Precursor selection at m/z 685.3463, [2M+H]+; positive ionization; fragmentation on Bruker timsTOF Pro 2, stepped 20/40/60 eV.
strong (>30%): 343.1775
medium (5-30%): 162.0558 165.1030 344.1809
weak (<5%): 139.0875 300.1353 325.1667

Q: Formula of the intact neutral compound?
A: C18H22N4O3
Q: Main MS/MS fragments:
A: 343.1775 C18H23N4O3+; 165.1030 C9H13N2O+; 162.0558 C9H8NO2+
Q: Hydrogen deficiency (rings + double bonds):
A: 10
Q: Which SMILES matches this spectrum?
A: Cc1nnc(C2CCCN(C(=O)c3cc(C4CC4)[nH]c(=O)c3)C2C)o1
